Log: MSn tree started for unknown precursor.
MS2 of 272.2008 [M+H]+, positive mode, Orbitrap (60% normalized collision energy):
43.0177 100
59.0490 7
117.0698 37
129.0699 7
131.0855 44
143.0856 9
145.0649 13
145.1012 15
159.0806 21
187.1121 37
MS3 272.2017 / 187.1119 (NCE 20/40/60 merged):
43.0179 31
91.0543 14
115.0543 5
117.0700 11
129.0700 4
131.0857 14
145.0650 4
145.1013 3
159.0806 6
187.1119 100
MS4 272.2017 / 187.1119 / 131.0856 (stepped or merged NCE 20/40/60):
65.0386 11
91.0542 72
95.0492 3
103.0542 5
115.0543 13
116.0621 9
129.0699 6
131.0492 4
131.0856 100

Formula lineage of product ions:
C18H26NO+, minus C5H11N gives C13H15O+, minus C3H4O gives C10H11+
{"formula": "C18H25NO", "class": "Benzenoids / Tetralins", "smiles": "CC1(CCN2CCCCC2)C(=O)CCc2ccccc21", "name": "Nepinalone"}
